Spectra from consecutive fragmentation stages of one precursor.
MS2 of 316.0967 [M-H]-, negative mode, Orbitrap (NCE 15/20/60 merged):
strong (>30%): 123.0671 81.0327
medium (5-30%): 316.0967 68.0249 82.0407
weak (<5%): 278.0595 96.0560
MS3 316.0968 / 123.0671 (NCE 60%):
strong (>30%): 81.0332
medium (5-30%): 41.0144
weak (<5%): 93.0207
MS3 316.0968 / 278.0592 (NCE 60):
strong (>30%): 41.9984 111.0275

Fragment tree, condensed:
C15H15ClN5O-, minus C10H8ClNO gives C5H7N4-
{"formula": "C15H16ClN5O", "smiles": "O=C(NC1CCc2c(Cl)cccc21)N1CCn2cnnc2C1"}
